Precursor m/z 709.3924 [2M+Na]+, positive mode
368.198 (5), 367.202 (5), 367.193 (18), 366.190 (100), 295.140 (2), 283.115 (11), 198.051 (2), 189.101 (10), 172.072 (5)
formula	C18H25N5O2
smiles	COc1ccccc1CN(C)C(=O)c1nnn(C2CCNCC2)c1C
instrument	Bruker timsTOF Pro 2
collision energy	60 eV
ccs	279.8
